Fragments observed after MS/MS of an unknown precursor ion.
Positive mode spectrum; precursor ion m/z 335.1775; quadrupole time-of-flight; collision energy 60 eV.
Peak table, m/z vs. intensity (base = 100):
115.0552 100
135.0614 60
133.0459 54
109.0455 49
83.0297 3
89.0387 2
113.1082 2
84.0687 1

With [M+H]+ as the ion type, we get M = 335.1775 - 1.0073 = 334.1702.
Taking C18H23FN2O3 from the 39 candidates at 10 ppm (+2.9 ppm error, RDBE 8).
Product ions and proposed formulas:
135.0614 C9H8F+, loss of C9H16N2O3
133.0459 C9H6F+, loss of C9H18N2O3
109.0455 C7H6F+, loss of C11H18N2O3; fluorobenzyl
Assigned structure CC(CC(=O)O)N1CCN(C(=O)C2(c3cccc(F)c3)CC2)CC1; molecular formula C18H23FN2O3.
